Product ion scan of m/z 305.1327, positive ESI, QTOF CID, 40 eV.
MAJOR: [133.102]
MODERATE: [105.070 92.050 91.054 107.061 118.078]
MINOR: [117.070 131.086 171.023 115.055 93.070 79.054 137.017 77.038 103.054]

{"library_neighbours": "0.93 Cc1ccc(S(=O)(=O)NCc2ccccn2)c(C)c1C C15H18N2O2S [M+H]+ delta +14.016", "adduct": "[M+H]+", "formula": "C16H20N2O2S", "rdbe": "8", "groups": "sulfonamide, benzene ring, pyridine", "smiles": "Cc1cc(S(=O)(=O)NCc2ccccn2)c(C)c(C)c1C"}
